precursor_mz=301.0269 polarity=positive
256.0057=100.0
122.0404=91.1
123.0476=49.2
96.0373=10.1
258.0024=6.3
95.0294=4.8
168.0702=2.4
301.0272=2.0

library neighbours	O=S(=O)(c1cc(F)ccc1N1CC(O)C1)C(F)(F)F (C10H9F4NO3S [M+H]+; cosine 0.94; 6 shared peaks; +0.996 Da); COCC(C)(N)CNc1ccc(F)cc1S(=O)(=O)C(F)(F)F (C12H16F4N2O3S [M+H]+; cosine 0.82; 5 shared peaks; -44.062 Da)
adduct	[M+H]+
neutral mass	300.0192
formula	C9H8F4N2O3S
fragments	256.0057 C8H6F4NO2S+, 123.0476 C7H6FN+, 122.0404 C7H5FN+, 96.0373 C6H5F+, 95.0294 C6H4F+
smiles	O=S(=O)(c1cc(F)ccc1NCC(N)=O)C(F)(F)F
instrument	Bruker timsTOF Pro 2
collision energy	stepped 20/40/60 eV
ccs	153.9
